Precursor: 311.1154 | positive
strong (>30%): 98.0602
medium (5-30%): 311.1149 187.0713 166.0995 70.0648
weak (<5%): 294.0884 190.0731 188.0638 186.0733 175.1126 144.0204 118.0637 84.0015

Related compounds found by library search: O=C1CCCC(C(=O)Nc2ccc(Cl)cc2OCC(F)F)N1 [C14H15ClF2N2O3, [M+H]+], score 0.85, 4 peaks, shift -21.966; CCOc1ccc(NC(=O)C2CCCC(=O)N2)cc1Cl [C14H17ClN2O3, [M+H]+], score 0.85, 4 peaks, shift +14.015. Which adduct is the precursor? [M+H]+. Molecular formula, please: C15H19ClN2O3. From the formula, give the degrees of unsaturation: 7. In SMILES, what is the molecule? CC(C)Oc1ccc(NC(=O)C2CCCC(=O)N2)c(Cl)c1. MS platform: Bruker timsTOF Pro 2. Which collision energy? stepped 20/40/60 eV. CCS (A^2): 182.9.
